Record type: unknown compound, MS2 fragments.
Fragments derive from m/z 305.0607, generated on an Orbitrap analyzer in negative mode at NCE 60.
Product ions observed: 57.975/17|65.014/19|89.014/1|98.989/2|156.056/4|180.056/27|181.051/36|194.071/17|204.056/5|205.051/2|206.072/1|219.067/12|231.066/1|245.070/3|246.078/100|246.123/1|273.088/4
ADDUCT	[M-H]-
FRAGMENTS	204.056 C13H6N3-, 194.071 C12H8N3-
FORMULA	C15H10N6S
SMILES	Cc1cc(Sc2ncn[nH]2)n2c(nc3ccccc32)c1C#N
NAME	3-methyl-1-(1H-1,2,4-triazol-5-ylsulfanyl)pyrido[1,2-a]benzimidazole-4-carbonitrile
